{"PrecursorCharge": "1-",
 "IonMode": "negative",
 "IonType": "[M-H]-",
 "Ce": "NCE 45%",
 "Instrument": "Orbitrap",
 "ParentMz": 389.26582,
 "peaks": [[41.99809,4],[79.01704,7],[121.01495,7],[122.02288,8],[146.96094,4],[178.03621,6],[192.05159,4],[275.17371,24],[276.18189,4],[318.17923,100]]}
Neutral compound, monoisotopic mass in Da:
390.2743
Elemental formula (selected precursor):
C20H33N6O2-
Base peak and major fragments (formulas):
318.17923 C15H22N6O2-, 276.18189 C14H22N5O-, 275.17371 C14H21N5O-, 192.05159 C7H6N5O2-, 178.03621 C6H4N5O2-, 41.99809 CNO-
How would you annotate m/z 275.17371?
C14H21N5O-
Interpret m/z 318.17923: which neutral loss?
C5H11
Key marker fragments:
41.99809 = cyanate
Identify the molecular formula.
C20H34N6O2
Calc. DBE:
7
Moieties:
tertiary amine; aniline nitrogen; piperidine; imidazole; pyrimidine
In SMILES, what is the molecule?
c12[nH]c(=O)n(CCCCCN3CCCCC3)c1nc(OC(C)CCC)nc2N
